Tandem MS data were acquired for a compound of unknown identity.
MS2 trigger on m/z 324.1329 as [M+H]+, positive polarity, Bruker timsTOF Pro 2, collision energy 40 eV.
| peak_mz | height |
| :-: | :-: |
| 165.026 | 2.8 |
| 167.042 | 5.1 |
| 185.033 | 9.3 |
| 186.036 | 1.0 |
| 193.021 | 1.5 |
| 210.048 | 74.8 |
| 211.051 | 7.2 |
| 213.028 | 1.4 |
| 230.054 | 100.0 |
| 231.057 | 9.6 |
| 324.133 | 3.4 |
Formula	C16H16F3N3O
Smiles	CC1(NC(=O)c2ccc3nc(C(F)(F)F)cn3c2)CC=CCC1
